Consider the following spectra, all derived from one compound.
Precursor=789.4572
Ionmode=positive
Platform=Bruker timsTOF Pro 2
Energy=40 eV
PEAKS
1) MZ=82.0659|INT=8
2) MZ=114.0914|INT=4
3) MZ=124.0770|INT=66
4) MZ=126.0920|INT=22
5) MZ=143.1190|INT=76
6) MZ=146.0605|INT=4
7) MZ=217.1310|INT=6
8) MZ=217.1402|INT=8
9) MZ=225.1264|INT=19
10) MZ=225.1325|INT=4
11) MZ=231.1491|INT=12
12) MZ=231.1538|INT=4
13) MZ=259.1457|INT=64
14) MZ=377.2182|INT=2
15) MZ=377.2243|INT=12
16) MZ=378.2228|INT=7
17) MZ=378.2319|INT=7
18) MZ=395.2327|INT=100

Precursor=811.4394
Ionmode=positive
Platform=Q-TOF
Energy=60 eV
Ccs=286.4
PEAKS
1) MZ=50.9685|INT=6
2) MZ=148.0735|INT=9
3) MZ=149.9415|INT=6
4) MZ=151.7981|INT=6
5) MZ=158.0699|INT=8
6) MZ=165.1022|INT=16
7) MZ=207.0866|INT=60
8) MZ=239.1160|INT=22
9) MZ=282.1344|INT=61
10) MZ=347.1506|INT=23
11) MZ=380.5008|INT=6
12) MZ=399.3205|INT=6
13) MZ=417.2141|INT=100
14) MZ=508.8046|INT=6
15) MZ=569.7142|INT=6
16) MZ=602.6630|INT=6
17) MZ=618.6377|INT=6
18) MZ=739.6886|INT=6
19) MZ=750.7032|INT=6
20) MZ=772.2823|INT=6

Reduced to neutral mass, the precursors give 394.2250 from 789.4572 as [2M+H]+; 394.2251 from 811.4394 as [2M+Na]+.
Chemical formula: C24H30N2O3. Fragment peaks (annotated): from the [2M+Na]+ precursor, 417.2141 C24H30N2NaO3+, 239.1160 C13H16N2NaO+, 165.1022 C9H13N2O+, 148.0735 C7H11NNaO+. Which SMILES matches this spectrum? CC(=O)N1CCC(NC(=O)C(Oc2cccc(C(C)C)c2)c2ccccc2)CC1.
